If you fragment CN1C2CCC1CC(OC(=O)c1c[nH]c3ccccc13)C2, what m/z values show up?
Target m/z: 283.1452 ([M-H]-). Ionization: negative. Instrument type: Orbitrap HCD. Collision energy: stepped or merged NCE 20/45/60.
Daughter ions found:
283.144 | 999; 116.050 | 698; 160.040 | 308; 142.030 | 24; 159.032 | 22; 138.092 | 20
